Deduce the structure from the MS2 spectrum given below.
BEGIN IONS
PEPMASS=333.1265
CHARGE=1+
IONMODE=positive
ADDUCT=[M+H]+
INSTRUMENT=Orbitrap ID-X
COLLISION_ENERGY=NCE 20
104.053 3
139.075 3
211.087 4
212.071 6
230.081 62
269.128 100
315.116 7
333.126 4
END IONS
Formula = C17H20N2O3S
Smiles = c1cccc(-c2cc(C(=O)NC(C)C[S+](C)[O-])c(=O)[nH]c2C)c1
